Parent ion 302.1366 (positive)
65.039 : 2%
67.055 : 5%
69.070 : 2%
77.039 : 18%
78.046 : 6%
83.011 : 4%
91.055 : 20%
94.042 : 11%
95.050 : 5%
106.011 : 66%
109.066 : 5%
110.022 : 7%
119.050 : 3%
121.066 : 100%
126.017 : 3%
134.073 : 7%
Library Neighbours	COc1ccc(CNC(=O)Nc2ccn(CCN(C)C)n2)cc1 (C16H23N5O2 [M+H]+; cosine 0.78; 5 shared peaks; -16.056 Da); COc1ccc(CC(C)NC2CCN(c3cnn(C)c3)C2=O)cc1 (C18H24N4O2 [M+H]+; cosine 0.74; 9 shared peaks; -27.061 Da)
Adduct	[M+H]+
Neutral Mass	301.1290
Candidate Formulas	C15H18F3NO2 (+1.2 ppm), C11H20N5O3P (-3.5 ppm), C18H17F2NO (+5.0 ppm), C10H25ClN3O3P (-9.6 ppm); 33 CHNOPSFCl formulas within 10 ppm
Formula	C15H18F3NO2
Precursor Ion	C15H19F3NO2+
Fragments	106.011 C3H2F2NO+, 94.042 C6H6O+, 77.039 C6H5+
Smiles	COc1ccc(C2(C(=O)NCC(F)(F)F)CCCC2)cc1
Name	1-(4-methoxyphenyl)-N-(2,2,2-trifluoroethyl)cyclopentane-1-carboxamide
Instrument	Bruker timsTOF Pro 2
Collision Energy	60 eV
Ccs	163.6
